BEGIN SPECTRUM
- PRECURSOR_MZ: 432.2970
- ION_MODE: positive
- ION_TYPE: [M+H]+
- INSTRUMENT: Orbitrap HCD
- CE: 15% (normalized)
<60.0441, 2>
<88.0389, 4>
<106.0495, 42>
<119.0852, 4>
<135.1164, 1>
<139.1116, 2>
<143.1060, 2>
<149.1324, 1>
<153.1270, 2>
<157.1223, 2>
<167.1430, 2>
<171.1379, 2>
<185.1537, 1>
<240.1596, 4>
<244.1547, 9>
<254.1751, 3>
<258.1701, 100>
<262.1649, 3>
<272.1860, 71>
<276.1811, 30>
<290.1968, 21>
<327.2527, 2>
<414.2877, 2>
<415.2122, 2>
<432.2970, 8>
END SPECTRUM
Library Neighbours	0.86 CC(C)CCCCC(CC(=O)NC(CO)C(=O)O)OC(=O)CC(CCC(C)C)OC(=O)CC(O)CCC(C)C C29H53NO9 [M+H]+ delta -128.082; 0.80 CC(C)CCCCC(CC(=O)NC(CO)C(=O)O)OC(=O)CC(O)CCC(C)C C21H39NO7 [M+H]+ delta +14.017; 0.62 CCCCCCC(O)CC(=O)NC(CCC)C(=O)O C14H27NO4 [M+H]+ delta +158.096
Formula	C22H41NO7
Fragments	290.1968 C14H28NO5+, 276.1811 C13H26NO5+, 272.1860 C14H26NO4+, 258.1701 C13H24NO4+, 106.0495 C3H8NO3+
Groups	carboxylic acid, ester, amide, alcohol
Smiles	CCC(C)CCC(O)CC(=O)OC(CCCCC(C)C)CC(=O)NC(CO)C(=O)O
